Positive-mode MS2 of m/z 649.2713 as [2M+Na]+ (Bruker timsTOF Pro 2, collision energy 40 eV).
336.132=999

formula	C17H19N3O3
precursor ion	C34H38N6NaO6+
